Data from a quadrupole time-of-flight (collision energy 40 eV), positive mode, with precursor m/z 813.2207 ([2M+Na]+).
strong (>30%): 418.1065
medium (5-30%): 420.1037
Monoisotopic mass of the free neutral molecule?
395.1151
Provide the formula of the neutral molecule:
C17H21N3O6S
